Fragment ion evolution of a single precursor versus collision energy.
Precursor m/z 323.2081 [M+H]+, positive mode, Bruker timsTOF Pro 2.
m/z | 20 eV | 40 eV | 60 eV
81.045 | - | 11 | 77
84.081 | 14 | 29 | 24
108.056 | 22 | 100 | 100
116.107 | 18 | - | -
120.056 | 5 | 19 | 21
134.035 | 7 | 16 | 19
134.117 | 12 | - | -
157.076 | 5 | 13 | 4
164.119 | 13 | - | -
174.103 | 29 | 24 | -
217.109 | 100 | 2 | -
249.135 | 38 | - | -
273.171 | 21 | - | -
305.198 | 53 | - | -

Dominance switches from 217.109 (C11H13N4O+) to 108.056 (C5H6N3+) across the collision energy range.
1. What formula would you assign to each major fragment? 305.198 C16H25N4O2+, 273.171 C15H21N4O+, 249.135 C12H17N4O2+, 217.109 C11H13N4O+, 174.103 C10H12N3+, 164.119 C9H14N3+, 134.117 C6H16NO2+, 134.035 C6H4N3O+
2. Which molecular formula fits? C16H26N4O3
3. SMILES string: COCCC(C)(O)CNC(=O)Nc1cc(C#N)cn1C(C)(C)C
